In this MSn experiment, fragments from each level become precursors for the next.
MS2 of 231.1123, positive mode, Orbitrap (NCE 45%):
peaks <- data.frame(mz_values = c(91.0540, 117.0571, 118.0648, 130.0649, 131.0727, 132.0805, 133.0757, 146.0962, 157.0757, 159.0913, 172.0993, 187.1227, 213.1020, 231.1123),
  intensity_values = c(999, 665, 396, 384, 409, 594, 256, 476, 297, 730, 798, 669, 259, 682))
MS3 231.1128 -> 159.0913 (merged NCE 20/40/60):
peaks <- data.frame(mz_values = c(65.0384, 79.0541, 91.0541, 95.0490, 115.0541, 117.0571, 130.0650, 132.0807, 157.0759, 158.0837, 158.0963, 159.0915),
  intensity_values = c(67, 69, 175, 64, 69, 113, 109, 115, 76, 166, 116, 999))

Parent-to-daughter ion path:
C13H15N2O2+ -(C3H4O2)-> C10H11N2+
{"adduct": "[M+H]+", "formula": "C13H14N2O2", "smiles": "c1nn(-c2ccccc2C)c(CC)c1C(=O)O"}
